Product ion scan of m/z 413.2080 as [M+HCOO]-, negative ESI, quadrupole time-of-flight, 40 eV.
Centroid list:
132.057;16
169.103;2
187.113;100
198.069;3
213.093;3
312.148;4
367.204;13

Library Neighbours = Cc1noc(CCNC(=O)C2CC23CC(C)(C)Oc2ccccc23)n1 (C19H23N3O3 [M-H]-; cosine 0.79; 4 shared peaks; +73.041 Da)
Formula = C22H28N2O3
Neutral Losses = CH2O2 (formic acid from the adduct) to 367.204
Smiles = Cc1noc(C)c1C(C)CNC(=O)C1CC12CC(C)(C)Oc1ccccc12
